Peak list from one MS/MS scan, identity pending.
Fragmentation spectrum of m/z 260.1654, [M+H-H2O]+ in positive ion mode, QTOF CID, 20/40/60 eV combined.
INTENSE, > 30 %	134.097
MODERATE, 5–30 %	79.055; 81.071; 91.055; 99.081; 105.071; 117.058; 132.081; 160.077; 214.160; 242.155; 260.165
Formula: C16H23NO3
What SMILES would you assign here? Cc1cc(C)c(NC(=O)C2(O)CCCCC2)cc1CO
